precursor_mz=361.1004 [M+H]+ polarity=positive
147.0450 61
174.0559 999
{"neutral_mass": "360.0922", "formula": "C18H14F2N2O4", "smiles": "Cc1ccc2c(c1)C(=O)N(CC(=O)Nc1cccc(OC(F)F)c1)C2=O", "instrument": "Bruker timsTOF Pro 2", "collision_energy": "40 eV", "ccs": "180.0"}
